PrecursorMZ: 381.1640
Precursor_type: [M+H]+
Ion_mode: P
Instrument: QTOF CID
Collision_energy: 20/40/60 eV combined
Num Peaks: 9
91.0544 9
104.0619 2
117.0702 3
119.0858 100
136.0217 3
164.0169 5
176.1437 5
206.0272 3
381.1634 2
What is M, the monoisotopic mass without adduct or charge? 380.1558
Q: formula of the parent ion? C22H25N2O2S+
Precursor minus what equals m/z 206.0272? C12H17N
Molecular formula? C22H24N2O2S
Moieties: amide, lactam, thioether, benzene ring
Inferred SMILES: c1ccc2c(c1)SC(CC(=O)N(Cc1ccc(C)c(C)c1)C1CC1)C(=O)N2
